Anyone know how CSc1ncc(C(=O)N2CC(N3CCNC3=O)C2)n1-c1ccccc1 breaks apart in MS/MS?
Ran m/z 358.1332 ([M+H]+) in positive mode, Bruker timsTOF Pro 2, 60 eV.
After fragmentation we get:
strong (>30%): 175.033 202.020 203.028 230.038
medium (5-30%): 77.039 116.050 150.038 174.025
CCS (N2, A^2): 182.1
